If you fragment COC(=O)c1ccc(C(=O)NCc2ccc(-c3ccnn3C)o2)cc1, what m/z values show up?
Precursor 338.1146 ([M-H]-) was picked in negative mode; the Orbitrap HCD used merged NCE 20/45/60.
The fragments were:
41.0028=2 [C2HO-] 41.9980=30 [CNO-] 92.0135=2 [C5H2NO-] 120.0209=3 121.0288=11 [C7H5O2-] 147.0556=5 [C8H7N2O-] 174.0663=5 [C9H8N3O-] 178.0500=13 [C9H8NO3-] 338.1139=100 [C18H16N3O4-]
